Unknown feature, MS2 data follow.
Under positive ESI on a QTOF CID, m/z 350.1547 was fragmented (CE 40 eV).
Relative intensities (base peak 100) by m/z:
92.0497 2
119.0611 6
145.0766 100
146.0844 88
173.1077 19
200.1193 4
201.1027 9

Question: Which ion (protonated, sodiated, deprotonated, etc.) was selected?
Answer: [M+H]+
Question: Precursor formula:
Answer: C17H24N3O3S+
Question: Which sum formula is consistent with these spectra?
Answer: C17H23N3O3S
Question: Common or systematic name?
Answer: N-cyclopentyl-2-({8-methylimidazo[1,2-a]pyridin-2-yl}methanesulfonyl)propanamide
Question: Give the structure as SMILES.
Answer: Cc1cccn2cc(CS(=O)(=O)C(C)C(=O)NC3CCCC3)nc12
